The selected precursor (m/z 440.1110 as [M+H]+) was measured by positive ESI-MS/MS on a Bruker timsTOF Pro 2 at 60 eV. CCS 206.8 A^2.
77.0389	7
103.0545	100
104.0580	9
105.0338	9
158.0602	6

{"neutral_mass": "439.1024", "candidate_formulas": "C16H20F3N3O6S (+2.8 ppm), C22H21N3O3S2 (+2.9 ppm), C14H20F3N7O2S2 (-7.9 ppm); 258 CHNOPSFCl formulas within 10 ppm", "formula": "C22H21N3O3S2", "precursor_ion": "C22H22N3O3S2+", "smiles": "COCCn1c(SCc2ncc(-c3ccccc3)o2)nc2sc3c(c2c1=O)CCC3"}
